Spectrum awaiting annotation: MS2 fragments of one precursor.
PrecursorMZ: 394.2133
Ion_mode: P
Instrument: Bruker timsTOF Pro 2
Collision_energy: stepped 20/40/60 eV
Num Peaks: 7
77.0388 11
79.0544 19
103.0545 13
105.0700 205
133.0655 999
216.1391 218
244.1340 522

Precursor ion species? [M+H]+
Neutral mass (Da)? 393.2052
Exercise: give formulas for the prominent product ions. 244.1340 C15H18NO2+; 216.1391 C14H18NO+; 133.0655 C9H9O+
Loss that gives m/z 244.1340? C8H10N2O
Which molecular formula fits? C23H27N3O3
Groups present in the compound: amide; benzene ring; piperidine
Translate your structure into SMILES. Cc1cc(C)cc(C(=O)N2CCCCC2C(=O)NCc2cccc(C(N)=O)c2)c1
